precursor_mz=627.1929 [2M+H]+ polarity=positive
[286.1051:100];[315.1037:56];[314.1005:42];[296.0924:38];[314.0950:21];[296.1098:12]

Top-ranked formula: C15H14F3NO3. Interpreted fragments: 286.1051 C14H15F3NO2+. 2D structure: O=C(C1Cc2ccccc21)N1CCC(C(=O)O)(C(F)(F)F)C1. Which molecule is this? 1-{bicyclo[4.2.0]octa-1,3,5-triene-7-carbonyl}-3-(trifluoromethyl)pyrrolidine-3-carboxylic acid. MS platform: Bruker timsTOF Pro 2. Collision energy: 60 eV. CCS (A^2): 224.2.
